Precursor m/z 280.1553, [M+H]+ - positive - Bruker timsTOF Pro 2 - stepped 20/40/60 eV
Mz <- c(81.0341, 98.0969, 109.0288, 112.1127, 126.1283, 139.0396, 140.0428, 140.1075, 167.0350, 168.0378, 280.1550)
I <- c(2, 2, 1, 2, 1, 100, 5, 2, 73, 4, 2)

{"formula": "C15H21NO4", "fragments": "167.0350 C8H7O4+; 139.0396 C7H7O3+", "smiles": "Cc1cc(=O)c(OCC(=O)N2CC(C)CC(C)C2)co1", "name": "5-[2-(3,5-dimethylpiperidin-1-yl)-2-oxoethoxy]-2-methyl-4H-pyran-4-one"}
